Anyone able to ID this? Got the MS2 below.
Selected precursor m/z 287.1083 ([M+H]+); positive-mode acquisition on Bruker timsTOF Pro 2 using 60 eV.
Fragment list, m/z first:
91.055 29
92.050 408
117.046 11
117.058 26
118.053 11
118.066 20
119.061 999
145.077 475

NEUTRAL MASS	286.1001
PRECURSOR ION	C13H15N6S+
FRAGMENTS	145.077 C9H9N2+, 119.061 C7H7N2+
FORMULA	C13H14N6S
RDBE	10
GROUPS	aniline nitrogen; thioether; pyridine; imidazole; pyrimidine
SMILES	Cc1cccn2cc(CSc3nc(N)cc(N)n3)nc12
